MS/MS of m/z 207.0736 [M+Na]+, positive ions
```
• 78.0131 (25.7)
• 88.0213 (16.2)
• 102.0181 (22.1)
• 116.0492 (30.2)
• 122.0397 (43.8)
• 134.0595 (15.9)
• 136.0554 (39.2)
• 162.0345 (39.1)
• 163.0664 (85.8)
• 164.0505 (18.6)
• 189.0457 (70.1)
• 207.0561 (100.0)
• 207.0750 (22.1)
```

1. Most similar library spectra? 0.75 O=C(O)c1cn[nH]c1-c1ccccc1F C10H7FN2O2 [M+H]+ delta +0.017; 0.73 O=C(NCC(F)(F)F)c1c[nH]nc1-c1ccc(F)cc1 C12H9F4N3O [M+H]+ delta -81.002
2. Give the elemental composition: C8H12N2O3
3. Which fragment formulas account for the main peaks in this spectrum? 102.0181 C3H4NO3+
4. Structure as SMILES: O=C(O)CN1CCN(C2CC2)C1=O
5. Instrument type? Orbitrap ID-X
6. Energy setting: 30% (normalized)
